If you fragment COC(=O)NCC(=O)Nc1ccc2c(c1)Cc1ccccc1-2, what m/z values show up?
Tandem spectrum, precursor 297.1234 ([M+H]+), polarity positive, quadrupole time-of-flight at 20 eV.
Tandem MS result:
peak 265.0974 I=7 = C16H13N2O2+
peak 194.0967 I=3 = C14H12N+
peak 192.0813 I=11 = C14H10N+
peak 182.0972 I=79 = C13H12N+
peak 116.0347 I=28 = C4H6NO3+
peak 88.0400 I=100 = C3H6NO2+
